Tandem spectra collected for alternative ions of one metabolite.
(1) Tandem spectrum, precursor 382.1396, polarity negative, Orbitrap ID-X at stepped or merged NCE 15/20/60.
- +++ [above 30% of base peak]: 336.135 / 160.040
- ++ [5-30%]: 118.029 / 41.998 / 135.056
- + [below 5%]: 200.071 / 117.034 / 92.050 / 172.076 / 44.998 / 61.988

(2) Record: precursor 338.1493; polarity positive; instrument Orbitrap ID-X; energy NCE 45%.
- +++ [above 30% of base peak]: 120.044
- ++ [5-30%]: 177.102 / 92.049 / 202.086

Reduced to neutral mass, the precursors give 337.1414 from 382.1396 as [M+HCOO]-; 337.1420 from 338.1493 as [M+H]+.
1. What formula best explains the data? C19H19N3O3
2. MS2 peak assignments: from the [M+HCOO]- precursor, 336.135 C19H18N3O3-, 160.040 C9H6NO2-, 135.056 C7H7N2O-, 118.029 C7H4NO-, 41.998 CNO-
3. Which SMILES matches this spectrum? c1ccc2c(NCCCNC(=O)c3ccc(C)nc3)cc(=O)oc2c1
